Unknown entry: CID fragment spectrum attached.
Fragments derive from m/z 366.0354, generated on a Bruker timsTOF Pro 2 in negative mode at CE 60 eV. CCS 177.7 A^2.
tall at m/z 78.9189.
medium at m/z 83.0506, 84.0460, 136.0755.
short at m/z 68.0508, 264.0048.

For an [M-H]- ion, the uncharged species has mass 366.0354 + 1.0073 = 367.0427 Da.
Allowing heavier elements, C16H18BrNO4 fits at +2.1 ppm (RDBE 8).
Assign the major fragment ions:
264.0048 C12H11BrNO-, loss of C4H6O3
136.0755 C8H10NO-, loss of C8H7BrO3
84.0460 C4H6NO-, loss of C12H11BrO3
83.0506 C5H7O-, loss of C11H10BrNO3
78.9189 Br-, loss of C16H17NO4; bromide
Fragmentation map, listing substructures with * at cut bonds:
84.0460 *NC(=O)C1CC1*
83.0506 *C1(*)CCOCC1
Top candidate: 2-{[4-(4-bromophenyl)oxan-4-yl]carbamoyl}cyclopropane-1-carboxylic acid, C16H18BrNO4, SMILES O=C(O)C1CC1C(=O)NC1(c2ccc(Br)cc2)CCOCC1
